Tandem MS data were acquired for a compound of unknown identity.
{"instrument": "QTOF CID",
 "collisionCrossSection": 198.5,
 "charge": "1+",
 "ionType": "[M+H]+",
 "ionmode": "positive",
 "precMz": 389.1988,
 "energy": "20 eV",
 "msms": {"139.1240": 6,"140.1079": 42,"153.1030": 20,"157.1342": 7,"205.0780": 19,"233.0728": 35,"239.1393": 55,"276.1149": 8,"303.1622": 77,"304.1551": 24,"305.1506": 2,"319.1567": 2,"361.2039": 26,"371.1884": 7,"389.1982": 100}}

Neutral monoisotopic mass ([M+H]+): 389.1988 - 1.0073 = 388.1915 Da
87 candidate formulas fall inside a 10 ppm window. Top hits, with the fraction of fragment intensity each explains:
C11H27F2N8O3P +0.9 ppm, 100%
C20H25FN4O3 +1.2 ppm, 99%
C15H28F4N4OS -1.2 ppm, 94%
C12H24N10O5 -4.1 ppm, 92%
Equal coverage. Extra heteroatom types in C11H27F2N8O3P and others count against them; C20H25FN4O3 stands (+1.2 ppm, RDBE 10).
Assigned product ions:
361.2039 C19H26FN4O2+, loss of carbon monoxide (CO)
303.1622 C16H20FN4O+, loss of C4H6O2
233.0728 C12H10FN2O2+, loss of C8H16N2O
205.0780 C11H10FN2O+, loss of C9H16N2O2
140.1079 C8H14NO+, loss of C12H12FN3O2
Q: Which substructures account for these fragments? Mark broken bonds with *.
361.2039 *N(CC)CCN(C(=O)CCc1nc(-c2ccc(F)c(C)c2)no1)C(*)(C)C
233.0728 *C(=O)CCc1nc(-c2ccc(F)c(C)c2)no1
205.0780 *CCc1nc(-c2ccc(F)c(C)c2)no1
140.1079 *CCN(CC)C(=O)C(*)(C)C
Taken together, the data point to CCN1CCN(C(=O)CCc2nc(-c3ccc(F)c(C)c3)no2)C(C)(C)C1=O (C20H25FN4O3).
